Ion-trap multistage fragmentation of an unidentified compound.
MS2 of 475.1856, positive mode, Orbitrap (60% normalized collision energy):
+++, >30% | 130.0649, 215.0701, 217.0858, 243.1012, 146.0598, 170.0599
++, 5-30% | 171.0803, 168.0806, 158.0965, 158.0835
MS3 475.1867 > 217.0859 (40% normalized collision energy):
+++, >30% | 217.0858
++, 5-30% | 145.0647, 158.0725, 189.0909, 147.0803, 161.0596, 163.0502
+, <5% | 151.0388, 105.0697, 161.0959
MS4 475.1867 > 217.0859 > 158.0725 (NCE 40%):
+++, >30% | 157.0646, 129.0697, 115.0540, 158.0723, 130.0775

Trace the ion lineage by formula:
C27H27N2O6+ -(C14H14N2O3)-> C13H13O3+ -(C2H3O2)-> C11H10O+
- So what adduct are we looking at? [M+H]+
- Determine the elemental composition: C27H26N2O6
- Annotated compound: EiM07-17202
- 2D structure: Cc1cc(OC(C)C(=O)NC(Cc2c[nH]c3ccccc23)C(=O)O)c2c3c(c(=O)oc2c1)CCC3
